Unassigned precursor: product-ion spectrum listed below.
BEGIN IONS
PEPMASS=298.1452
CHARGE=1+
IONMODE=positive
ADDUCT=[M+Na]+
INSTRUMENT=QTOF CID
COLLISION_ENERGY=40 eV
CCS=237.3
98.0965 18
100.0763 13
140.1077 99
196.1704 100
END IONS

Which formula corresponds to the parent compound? C13H25NO3S
Structural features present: amide, sulfone
Top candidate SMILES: C1CC1N(C(=O)CC(C)(C)C)C(C)CS(C)(=O)=O
Which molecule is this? N-cyclopropyl-N-(1-methanesulfonylpropan-2-yl)-3,3-dimethylbutanamide
